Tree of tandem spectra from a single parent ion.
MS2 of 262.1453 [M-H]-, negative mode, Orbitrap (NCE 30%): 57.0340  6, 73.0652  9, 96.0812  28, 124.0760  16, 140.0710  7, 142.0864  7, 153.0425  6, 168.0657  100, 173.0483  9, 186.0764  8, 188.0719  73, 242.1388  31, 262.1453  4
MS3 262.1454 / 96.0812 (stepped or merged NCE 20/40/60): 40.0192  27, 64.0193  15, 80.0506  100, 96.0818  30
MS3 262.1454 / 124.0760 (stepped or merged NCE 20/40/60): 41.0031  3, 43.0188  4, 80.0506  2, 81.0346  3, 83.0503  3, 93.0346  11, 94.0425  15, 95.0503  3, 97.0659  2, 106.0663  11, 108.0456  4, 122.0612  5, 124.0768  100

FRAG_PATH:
C12H21FNO4-, minus C6H11FO4 gives C6H10N-
C12H21FNO4-, minus C5H11FO3 gives C7H10NO-
- Formula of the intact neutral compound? C12H22FNO4
- Inferred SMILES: CN(C(=O)OC(C)(C)C)C(CC(C)(C)F)C(=O)O
